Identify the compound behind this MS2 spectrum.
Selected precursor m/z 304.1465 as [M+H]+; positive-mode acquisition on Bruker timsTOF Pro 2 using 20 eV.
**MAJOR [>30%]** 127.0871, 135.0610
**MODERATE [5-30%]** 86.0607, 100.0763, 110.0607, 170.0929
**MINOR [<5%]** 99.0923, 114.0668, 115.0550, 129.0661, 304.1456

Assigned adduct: [M+H]+. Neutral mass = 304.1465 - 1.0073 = 303.1392 Da.
28 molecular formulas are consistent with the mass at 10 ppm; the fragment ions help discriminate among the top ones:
C13H19F2N3O3 -0.7 ppm, 99%
C7H20F2N7O2P +2.7 ppm, 81%
C16H18FN3O2 +3.0 ppm, 100%
C13H22FN3O2S -8.1 ppm, 99%
C9H15F2N9O +8.1 ppm, 94%
The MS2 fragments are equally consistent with C16H18FN3O2 and with C13H19F2N3O3; C16H18FN3O2 is the formula (+3.0 ppm, RDBE 9).
Here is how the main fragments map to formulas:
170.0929 C7H12N3O2+, loss of C9H7F
135.0610 C9H8F+, loss of C7H11N3O2
127.0871 C6H11N2O+, loss of C10H8FNO
114.0668 C4H8N3O+, loss of C12H11FO
86.0607 C4H8NO+, loss of C12H11FN2O
Structural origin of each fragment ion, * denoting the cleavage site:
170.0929 *NC(=O)Nc1c(C)noc1CC
135.0610 *C1CCc2cc(F)ccc21
127.0871 *Nc1c(C)noc1CC
Everything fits CCc1onc(C)c1NC(=O)NC1CCc2cc(F)ccc21, a C16H18FN3O2 molecule.
